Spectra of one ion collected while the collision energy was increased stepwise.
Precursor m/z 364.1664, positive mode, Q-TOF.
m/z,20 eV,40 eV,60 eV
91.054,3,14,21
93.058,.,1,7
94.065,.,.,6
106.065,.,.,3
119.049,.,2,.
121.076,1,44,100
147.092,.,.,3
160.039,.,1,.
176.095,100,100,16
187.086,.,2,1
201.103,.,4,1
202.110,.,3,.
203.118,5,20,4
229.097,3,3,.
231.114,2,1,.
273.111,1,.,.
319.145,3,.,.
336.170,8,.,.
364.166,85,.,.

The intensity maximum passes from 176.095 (C10H12N2O+) at low energy to 121.076 (C7H9N2+) at high energy.
adduct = [M+H]+
fragments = 203.118 C12H15N2O+; 176.095 C10H12N2O+; 121.076 C7H9N2+; 91.054 C7H7+
formula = C21H21N3O3
smiles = N1(Cc2ccccc2)C(=O)CC(Nc2ccc(N3CCCC3=O)cc2)C1=O
